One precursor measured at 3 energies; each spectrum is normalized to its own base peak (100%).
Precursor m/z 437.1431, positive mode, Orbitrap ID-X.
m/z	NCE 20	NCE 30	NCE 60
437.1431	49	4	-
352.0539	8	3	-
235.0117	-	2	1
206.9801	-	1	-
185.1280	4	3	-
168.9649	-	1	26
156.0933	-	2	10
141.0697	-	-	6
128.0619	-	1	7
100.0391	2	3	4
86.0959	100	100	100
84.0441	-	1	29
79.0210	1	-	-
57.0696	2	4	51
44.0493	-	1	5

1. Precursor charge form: [M+H]+
2. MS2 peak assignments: 168.9649 C7H6Br+; 86.0959 C5H12N+; 84.0441 C4H6NO+; 57.0696 C4H9+
3. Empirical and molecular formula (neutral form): C21H29BrN2O3
4. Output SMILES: Brc1ccc(C2(CNC(=O)C3CC(=O)N(CC(C)C)C3)CCOCC2)cc1
